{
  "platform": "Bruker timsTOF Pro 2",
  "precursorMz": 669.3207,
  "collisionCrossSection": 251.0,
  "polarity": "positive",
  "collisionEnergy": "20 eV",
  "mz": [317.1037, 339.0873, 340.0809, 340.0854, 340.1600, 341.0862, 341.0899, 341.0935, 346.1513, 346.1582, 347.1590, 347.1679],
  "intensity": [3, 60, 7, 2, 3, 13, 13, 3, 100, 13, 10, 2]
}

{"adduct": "[2M+Na]+", "formula": "C16H22FN3O3"}
